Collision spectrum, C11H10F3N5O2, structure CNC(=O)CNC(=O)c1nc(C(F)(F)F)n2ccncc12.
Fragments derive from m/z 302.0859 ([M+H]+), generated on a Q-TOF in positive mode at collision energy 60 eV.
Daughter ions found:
#	ProductMz	Relative	Ion
1	92.038	263
2	130.042	536
3	159.018	376
4	166.021	230	C7H2F2N3+
5	168.036	366	C7H4F2N3+
6	186.029	303	C9H4N3O2+
7	187.037	711
8	214.022	999	C8H3F3N3O+
